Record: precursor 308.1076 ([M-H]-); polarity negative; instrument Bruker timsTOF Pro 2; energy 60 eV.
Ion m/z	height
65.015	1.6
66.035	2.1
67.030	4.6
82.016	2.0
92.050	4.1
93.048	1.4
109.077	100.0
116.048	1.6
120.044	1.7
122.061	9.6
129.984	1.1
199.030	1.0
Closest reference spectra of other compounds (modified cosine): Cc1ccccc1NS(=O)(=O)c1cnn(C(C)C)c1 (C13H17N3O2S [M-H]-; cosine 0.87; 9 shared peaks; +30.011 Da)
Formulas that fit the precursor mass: C14H19N3O3S (+0.5 ppm), C9H14F3N7O2 (-4.0 ppm), C16H20ClNO3 (+5.5 ppm), C16H17F2NO3 (-9.0 ppm); 39 CHNOPSFCl formulas within 10 ppm
Assigned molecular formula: C14H19N3O3S
Give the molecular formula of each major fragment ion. 122.061 C7H8NO-, 109.077 C6H9N2-, 67.030 C3H3N2-
Which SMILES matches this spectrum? Cc1ccc(CO)cc1NS(=O)(=O)c1cnn(C(C)C)c1
